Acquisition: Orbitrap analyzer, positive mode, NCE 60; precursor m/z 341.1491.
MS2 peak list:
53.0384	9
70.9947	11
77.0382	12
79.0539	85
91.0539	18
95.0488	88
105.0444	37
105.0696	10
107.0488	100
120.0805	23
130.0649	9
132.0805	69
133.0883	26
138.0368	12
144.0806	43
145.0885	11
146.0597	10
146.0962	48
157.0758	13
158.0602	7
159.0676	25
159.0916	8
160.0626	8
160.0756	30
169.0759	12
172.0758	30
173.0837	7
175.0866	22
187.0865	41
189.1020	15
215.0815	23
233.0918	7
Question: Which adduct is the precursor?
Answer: [M+H]+
Question: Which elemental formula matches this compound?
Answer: C19H20N2O4
Question: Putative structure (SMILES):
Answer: COC(=O)N1CCc2ccc(NC(=O)COc3ccccc3)cc2C1
